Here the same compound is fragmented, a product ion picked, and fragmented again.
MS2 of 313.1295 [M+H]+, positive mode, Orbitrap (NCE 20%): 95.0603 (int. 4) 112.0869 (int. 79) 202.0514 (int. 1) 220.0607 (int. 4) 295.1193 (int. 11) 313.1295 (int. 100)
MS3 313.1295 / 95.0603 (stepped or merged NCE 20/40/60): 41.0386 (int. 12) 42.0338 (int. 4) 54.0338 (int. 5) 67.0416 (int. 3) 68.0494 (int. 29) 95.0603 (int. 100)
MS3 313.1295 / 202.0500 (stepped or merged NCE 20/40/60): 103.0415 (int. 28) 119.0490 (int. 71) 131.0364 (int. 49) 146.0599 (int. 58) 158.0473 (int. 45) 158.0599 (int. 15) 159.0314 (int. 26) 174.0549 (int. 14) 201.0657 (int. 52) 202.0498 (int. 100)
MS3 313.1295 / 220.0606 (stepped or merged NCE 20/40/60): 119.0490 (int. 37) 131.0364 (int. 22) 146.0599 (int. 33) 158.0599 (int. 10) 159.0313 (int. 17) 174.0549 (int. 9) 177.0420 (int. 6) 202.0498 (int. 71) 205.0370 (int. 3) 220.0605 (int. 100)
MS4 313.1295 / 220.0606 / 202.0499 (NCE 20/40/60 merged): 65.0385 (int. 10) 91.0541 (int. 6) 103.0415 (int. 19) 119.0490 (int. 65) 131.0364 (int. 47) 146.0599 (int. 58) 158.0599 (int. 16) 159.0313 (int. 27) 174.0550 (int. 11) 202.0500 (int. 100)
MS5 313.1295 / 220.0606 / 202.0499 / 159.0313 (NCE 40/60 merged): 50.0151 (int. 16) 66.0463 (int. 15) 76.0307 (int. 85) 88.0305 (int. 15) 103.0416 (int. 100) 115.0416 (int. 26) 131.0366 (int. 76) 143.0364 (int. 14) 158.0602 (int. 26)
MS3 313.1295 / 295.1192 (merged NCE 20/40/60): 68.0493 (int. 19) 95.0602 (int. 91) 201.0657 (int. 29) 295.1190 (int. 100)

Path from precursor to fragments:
C16H17N4O3+, minus C11H10N2O3 gives C5H7N2+
C16H17N4O3+, minus C5H9N3 gives C11H8NO3+
C16H17N4O3+, minus H2O gives C16H15N4O2+
- Neutral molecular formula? C16H16N4O3
- Molecular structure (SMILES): COc1ccc2c(=O)c(C(=O)NCCc3cnc[nH]3)c[nH]c2c1
